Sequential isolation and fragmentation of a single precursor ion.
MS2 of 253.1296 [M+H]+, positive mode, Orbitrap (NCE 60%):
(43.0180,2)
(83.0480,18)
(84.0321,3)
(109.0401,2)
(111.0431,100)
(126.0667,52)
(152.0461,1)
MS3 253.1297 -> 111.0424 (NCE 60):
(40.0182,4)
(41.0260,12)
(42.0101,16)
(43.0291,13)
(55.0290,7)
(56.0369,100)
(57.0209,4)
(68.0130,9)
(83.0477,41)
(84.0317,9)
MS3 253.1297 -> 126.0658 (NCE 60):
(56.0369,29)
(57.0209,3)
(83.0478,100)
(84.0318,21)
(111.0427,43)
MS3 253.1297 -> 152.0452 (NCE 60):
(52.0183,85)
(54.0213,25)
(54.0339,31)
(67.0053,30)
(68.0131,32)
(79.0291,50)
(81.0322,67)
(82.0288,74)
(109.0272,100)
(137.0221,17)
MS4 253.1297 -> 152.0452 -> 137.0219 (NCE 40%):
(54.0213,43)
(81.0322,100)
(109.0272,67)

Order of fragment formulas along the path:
C11H17N4O3+ -(C7H12NO2)-> C4H5N3O+
C11H17N4O3+ -(C6H9NO2)-> C5H8N3O+
C11H17N4O3+ -(C5H11NO)-> C6H6N3O2+ -(CH3)-> C5H3N3O2+
Formula: C11H16N4O3
Smiles: N(C(=O)Nc1ncncc1OC)C1(C)CCOC1
